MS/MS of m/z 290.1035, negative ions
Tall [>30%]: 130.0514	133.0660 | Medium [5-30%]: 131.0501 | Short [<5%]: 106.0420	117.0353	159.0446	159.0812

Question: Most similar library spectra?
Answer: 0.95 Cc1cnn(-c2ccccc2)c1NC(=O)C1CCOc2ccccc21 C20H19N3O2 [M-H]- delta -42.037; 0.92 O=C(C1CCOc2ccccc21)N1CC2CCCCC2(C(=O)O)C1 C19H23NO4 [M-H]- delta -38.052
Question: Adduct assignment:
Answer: [M-H]-
Question: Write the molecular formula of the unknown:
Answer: C15H17NO5
Question: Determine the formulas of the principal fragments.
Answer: 159.0812 C11H11O-; 133.0660 C9H9O-; 131.0501 C9H7O-; 130.0514 C5H8NO3-
Question: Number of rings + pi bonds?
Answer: 8
Question: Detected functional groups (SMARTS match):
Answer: carboxylic acid; amide; benzene ring; morpholine
Question: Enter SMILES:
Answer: O=C(O)C1COCCN1C(=O)C1CCOc2ccccc21
Question: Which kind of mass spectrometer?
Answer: Bruker timsTOF Pro 2
Question: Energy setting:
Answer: 40 eV
Question: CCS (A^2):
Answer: 168.4
